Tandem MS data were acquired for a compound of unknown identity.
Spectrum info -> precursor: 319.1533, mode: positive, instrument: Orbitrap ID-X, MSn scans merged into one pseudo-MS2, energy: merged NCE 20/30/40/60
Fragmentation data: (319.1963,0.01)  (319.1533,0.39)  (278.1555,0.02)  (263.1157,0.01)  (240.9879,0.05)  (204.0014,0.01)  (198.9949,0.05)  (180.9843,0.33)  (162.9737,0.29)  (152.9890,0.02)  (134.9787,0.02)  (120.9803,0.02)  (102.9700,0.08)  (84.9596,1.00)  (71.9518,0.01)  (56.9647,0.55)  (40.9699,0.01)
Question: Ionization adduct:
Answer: [M+Na]+
Question: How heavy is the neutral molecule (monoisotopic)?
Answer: 296.1637
Question: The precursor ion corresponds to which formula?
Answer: C17H20N4NaO+
Question: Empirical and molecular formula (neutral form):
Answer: C17H20N4O
Question: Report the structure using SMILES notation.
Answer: O=C(c1ccccc1)N1CCC(Cn2cc(C3CC3)nn2)C1
